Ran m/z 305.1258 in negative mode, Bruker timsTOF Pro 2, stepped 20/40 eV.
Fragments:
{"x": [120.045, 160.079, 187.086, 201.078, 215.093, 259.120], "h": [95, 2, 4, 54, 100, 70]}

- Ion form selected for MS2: [M+HCOO]-
- Identify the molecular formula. C13H16N4O2
- Groups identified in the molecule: amide; alcohol; benzene ring
- What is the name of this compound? N-{[1-(2-hydroxypropyl)-1H-1,2,3-triazol-4-yl]methyl}benzamide
- Inferred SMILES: CC(O)Cn1cc(CNC(=O)c2ccccc2)nn1
